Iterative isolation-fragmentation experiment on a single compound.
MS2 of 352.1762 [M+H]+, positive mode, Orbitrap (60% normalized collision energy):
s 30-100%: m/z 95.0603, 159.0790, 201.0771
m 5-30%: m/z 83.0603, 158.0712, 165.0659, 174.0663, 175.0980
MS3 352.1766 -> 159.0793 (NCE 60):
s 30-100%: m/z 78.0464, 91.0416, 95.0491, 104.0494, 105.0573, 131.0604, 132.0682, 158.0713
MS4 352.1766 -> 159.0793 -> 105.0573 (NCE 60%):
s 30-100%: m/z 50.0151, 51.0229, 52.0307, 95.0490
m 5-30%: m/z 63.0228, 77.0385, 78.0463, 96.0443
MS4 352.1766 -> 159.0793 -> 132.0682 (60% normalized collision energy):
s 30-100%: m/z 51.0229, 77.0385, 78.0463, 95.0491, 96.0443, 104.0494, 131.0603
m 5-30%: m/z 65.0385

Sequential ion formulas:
C19H22N5O2+ -(C10H13N2O2)-> C9H9N3+ -(C2H2N2)-> C7H7N+
C19H22N5O2+ -(C10H13N2O2)-> C9H9N3+ -(CHN)-> C8H8N2+
1. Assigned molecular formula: C19H21N5O2
2. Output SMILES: COc1cccc(CCNC(=O)NCc2ccc(-n3ccnc3)nc2)c1
